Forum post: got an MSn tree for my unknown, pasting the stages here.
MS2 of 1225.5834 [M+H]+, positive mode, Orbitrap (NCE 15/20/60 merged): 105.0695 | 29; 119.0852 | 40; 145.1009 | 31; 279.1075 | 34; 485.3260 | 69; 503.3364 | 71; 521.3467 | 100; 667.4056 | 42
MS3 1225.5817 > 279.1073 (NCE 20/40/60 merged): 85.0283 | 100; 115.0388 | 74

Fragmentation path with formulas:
C57H93O28+ -(C46H74O20)-> C11H19O8+
1. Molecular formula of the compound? C57H92O28
2. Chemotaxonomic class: Terpene glycosides
3. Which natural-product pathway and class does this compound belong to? Terpenoids / Triterpenoids / Oleanane triterpenoids
4. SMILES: C1(O)COC(OC2C(C)OC(OC3C(OC(=O)C45CCC(C)(C)CC4C4=CCC6C7(C)CC(O)C(OC8OC(CO)C(O)C(O)C8O)C(CO)(CO)C7CCC6(C)C4(C)CC5O)OCC(O)C3O)C(O)C2O)C(O)C1OC1OCC(O)(CO)C1O
5. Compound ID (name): Platycodin D
